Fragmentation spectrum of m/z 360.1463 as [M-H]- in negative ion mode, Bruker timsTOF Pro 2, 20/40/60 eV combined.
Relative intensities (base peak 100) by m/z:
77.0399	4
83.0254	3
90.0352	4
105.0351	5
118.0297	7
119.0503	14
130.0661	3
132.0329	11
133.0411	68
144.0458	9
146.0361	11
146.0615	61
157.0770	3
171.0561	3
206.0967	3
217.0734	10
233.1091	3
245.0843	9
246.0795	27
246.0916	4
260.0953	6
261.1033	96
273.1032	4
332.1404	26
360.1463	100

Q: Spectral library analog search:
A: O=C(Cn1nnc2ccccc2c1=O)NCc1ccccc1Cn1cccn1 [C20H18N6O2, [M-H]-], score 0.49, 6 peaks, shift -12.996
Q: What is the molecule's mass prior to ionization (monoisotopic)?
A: 361.1539
Q: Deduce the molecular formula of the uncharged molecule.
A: C20H19N5O2
Q: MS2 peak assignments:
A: 217.0734 C10H9N4O2-, 157.0770 C10H9N2-, 146.0361 C7H4N3O-
Q: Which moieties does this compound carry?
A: amide, benzene ring, indole
Q: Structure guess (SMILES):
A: Cc1cc2cc(CNC(=O)CCn3nnc4ccccc4c3=O)ccc2[nH]1
Q: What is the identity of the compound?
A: N-[(2-methyl-1H-indol-5-yl)methyl]-3-(4-oxo-3,4-dihydro-1,2,3-benzotriazin-3-yl)propanamide
